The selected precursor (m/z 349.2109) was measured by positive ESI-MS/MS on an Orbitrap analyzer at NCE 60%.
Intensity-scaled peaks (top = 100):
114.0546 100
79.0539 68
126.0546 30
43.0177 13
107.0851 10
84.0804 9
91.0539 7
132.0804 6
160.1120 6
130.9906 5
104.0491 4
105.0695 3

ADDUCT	[M+H]+
NEUTRAL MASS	348.2049
PRECURSOR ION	C19H29N2O4+
FRAGMENTS	126.0546 C6H8NO2+, 114.0546 C5H8NO2+, 79.0539 C6H7+
FORMULA	C19H28N2O4
RDBE	7
GROUPS	amide, morpholine
SMILES	Cc1cc(COCC(=O)N2CC(C)(C)OC3(CC4CCC3C4)C2)no1
